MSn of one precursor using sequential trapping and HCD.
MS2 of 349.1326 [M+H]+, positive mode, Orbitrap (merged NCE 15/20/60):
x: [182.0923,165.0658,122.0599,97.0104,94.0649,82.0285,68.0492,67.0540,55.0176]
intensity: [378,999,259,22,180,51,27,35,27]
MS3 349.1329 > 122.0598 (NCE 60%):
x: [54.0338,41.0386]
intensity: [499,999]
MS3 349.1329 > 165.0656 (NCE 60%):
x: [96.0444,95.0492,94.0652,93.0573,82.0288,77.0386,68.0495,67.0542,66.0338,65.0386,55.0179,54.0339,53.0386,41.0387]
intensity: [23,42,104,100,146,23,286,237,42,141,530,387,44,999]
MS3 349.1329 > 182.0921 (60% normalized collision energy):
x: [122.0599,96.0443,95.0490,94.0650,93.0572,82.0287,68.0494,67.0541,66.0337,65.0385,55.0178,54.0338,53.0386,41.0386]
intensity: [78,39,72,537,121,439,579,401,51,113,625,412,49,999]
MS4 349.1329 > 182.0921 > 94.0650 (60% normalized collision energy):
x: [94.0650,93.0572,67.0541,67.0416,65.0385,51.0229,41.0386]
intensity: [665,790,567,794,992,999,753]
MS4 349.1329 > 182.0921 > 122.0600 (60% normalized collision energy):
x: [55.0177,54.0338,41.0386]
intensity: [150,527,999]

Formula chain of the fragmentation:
C16H21N4O3S+ -(C8H12N2OS)-> C8H9N2O2+
C16H21N4O3S+ -(C8H9NOS)-> C8H12N3O2+ -(CH4N2O)-> C7H8NO+
Which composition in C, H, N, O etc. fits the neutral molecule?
C16H20N4O3S
SMILES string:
CC(Cc1ccsc1)NC(=O)NCc1cn(C2CC2)c(=O)[nH]c1=O
